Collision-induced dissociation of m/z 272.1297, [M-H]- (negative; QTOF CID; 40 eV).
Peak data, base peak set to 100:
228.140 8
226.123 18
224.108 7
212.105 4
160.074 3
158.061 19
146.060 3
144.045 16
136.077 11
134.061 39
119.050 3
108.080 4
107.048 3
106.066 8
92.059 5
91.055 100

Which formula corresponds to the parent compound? C16H19NO3. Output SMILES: c1ccc(C)c(C(=O)N2CCC3(CC2)CC3C(=O)O)c1.
